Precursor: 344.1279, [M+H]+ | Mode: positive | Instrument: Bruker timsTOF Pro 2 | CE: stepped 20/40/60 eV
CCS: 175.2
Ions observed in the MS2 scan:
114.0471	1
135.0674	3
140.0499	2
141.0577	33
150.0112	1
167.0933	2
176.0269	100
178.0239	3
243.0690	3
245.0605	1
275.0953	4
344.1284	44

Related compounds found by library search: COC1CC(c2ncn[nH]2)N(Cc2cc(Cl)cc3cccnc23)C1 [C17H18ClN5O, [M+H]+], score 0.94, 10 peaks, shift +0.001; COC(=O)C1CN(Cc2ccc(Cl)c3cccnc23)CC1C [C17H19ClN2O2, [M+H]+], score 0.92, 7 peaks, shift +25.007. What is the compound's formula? C17H18ClN5O. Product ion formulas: 275.0953 C15H16ClN2O+; 176.0269 C10H7ClN+; 141.0577 C10H7N+. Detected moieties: methoxy, tertiary amine, benzene ring, pyridine, pyrrolidine, aryl chloride. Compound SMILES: COC1CC(c2ncn[nH]2)N(Cc2ccc(Cl)c3cccnc23)C1.
